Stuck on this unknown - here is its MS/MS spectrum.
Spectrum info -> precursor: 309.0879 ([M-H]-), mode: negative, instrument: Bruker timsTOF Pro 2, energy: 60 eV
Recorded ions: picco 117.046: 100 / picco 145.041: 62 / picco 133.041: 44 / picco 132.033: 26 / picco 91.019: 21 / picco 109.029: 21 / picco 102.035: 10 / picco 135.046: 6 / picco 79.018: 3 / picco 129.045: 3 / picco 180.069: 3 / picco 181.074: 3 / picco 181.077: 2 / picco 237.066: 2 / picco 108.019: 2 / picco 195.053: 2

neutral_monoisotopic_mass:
310.0954
Identify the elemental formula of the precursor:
C17H13N2O4-
Give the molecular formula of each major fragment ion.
145.041 C8H5N2O-, 135.046 C8H7O2-, 133.041 C7H5N2O-, 132.033 C7H4N2O-, 117.046 C7H5N2-, 109.029 C6H5O2-, 102.035 C7H4N-, 91.019 C6H3O-
Propose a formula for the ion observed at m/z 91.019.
C6H3O-
Neutral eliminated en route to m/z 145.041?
C9H8O3
Molecular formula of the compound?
C17H14N2O4
RDBE:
12
Present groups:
amide, lactam, benzene ring
Q: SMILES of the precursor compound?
O=C1CN(C(=O)c2cccc3c2OCCO3)c2ccccc2N1
